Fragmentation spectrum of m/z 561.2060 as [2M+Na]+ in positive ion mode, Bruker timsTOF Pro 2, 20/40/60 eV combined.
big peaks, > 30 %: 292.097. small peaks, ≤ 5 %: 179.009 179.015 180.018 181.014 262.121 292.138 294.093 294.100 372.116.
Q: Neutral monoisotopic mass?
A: 269.1086
Q: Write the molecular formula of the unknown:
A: C13H19NO3S
Q: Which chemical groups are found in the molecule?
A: carboxylic acid; amide; thiophene
Q: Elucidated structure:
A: CCC(C)C(NC(=O)Cc1ccc(C)s1)C(=O)O
Q: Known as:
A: (2S,3S)-3-methyl-2-[2-(5-methylthiophen-2-yl)acetamido]pentanoic acid
